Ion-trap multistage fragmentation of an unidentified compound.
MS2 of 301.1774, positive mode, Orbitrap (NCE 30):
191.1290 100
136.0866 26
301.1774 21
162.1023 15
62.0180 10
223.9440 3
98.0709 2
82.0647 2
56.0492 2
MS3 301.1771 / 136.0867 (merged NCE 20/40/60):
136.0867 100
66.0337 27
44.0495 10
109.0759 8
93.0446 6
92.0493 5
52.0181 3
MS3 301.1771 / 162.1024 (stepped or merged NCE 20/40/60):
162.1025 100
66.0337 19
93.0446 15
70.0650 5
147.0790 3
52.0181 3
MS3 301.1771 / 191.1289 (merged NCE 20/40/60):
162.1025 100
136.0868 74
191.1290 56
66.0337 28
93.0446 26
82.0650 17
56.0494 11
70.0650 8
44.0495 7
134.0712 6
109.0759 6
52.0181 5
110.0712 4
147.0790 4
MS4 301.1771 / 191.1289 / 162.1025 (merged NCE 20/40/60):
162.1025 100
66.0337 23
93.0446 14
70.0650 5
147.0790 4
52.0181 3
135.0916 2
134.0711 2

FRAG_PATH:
C15H21N6O+, minus C8H11N3O gives C7H10N3+
C15H21N6O+, minus C6H9N3O gives C9H12N3+
C15H21N6O+, minus C5H6N2O gives C10H15N4+, minus CH3N gives C9H12N3+
Adduct: [M+H]+
Formula: C15H20N6O
Smiles: Cc1cc(N2CCN(Cc3nnc(C4CC4)o3)CC2)ncn1
